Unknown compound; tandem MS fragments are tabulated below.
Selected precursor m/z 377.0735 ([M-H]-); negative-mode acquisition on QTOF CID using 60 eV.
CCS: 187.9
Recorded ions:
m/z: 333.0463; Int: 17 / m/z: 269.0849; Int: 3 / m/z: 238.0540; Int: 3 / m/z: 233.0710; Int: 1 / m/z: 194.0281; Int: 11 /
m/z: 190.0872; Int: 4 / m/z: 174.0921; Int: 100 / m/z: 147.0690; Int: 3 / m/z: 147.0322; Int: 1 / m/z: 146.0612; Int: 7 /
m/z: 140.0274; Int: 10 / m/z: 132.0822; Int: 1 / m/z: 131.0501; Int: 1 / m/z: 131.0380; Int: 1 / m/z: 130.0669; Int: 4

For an [M-H]- ion, the uncharged species has mass 377.0735 + 1.0073 = 378.0808 Da.
Accurate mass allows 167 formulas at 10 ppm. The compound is C18H19ClN2O3S (+0.8 ppm, 10 rings plus double bonds).
Assigned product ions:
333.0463 C16H14ClN2O2S-, loss of C2H4O
238.0540 C11H12NO3S-, loss of C7H6ClN
194.0281 C9H8NO2S-, loss of C9H10ClNO
174.0921 C11H12NO-, loss of C7H6ClNO2S
146.0612 C9H8NO-, loss of C9H10ClNO2S
140.0274 C7H7ClN-, loss of C11H11NO3S
130.0669 C9H8N-, loss of C9H10ClNO3S
With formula C18H19ClN2O3S, the structure that explains the spectrum is c1c(S(=O)(=O)Nc2cc(Cl)ccc2C)ccc2c1CCCN2C(C)=O.
